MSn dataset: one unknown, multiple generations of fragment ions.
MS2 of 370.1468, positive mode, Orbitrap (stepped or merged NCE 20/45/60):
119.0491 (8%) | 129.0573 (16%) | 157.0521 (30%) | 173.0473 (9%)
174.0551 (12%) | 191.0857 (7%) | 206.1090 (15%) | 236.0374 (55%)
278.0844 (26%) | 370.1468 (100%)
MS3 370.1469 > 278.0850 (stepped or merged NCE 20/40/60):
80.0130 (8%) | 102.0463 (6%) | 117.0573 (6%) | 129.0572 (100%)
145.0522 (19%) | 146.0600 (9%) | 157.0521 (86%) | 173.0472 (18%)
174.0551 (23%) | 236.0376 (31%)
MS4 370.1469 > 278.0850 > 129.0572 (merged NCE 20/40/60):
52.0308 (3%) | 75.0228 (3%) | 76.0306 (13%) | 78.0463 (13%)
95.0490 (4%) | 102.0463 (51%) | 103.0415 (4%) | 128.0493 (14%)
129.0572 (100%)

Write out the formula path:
C21H24NO3S+ -(C7H8)-> C14H16NO3S+
ADDUCT: [M+H]+
FORMULA: C21H23NO3S
CLASS: Phenylpropanoids and polyketides / Stilbenes
SMILES: c1(C2=C(c3ccc(C)cc3)C(=O)N(CCC)C2)ccc(S(C)(=O)=O)cc1
NAME: Imrecoxib
